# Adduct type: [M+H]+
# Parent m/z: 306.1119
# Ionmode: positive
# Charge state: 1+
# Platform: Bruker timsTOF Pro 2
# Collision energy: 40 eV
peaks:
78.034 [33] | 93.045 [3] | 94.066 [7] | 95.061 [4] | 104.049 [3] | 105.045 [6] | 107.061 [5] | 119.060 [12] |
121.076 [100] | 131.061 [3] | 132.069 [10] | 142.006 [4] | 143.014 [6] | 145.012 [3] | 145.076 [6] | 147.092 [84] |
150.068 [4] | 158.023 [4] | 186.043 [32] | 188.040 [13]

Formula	C14H16ClN5O
Smiles	Cn1ncc(N2CCN(c3ccccn3)CC2)c(Cl)c1=O
